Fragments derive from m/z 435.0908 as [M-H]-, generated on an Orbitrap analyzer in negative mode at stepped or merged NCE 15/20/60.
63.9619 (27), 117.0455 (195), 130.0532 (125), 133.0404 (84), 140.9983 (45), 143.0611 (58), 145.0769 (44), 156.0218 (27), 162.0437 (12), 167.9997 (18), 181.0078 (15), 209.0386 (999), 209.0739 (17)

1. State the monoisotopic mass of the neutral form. 436.0972
2. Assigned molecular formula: C19H21ClN4O4S
3. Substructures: methoxy; aniline nitrogen; sulfonamide; urea; benzene ring; aryl chloride
4. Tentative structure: COc1ccc(Cl)cc1NC(=O)NCCN1c2ccccc2N(C2CC2)S1(=O)=O
